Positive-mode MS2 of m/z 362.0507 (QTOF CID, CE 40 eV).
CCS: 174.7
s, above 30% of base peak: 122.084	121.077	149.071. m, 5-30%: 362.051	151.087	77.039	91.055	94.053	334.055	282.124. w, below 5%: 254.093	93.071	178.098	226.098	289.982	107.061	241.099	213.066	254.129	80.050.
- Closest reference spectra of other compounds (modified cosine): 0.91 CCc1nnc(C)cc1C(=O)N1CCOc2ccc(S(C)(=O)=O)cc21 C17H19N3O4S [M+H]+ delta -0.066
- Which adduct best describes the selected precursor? [M+H]+
- what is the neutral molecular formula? C16H16BrN3O2
- Peak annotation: 151.087 C8H11N2O+; 149.071 C8H9N2O+; 122.084 C7H10N2+; 121.077 C7H9N2+; 77.039 C6H5+
- Motif-indicating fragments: 77.039 = phenyl
- Substructure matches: amide; benzene ring; aryl bromide
- SMILES: CCc1nnc(C)cc1C(=O)N1CCOc2c(Br)cccc21
